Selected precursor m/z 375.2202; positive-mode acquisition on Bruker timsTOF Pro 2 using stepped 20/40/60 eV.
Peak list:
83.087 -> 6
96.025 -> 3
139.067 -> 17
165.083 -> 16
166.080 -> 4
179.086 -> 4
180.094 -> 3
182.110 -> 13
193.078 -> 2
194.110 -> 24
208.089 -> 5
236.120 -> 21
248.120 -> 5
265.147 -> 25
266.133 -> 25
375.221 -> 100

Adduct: [M+H]+
Formula: C20H27FN4O2
Smiles: O=C(C1CN(C(=O)C2CCCCC2)C1)N1CCN(c2ccc(F)cn2)CC1
